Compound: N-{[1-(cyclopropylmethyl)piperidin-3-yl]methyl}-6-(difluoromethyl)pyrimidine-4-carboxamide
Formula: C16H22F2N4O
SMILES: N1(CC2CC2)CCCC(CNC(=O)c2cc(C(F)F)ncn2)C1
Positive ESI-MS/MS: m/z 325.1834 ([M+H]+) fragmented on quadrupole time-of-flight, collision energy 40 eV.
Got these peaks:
#peak_mz	Relative intensity %	ion
96.081	25	C6H10N+
98.097	25	C6H12N+
129.027	15	C5H3F2N2+
186.048	28	C7H6F2N3O+
254.111	43	C12H14F2N3O+
271.137	100	C12H17F2N4O+
283.137	19	C13H17F2N4O+
325.183	17	C16H23F2N4O+
CCS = 181.7
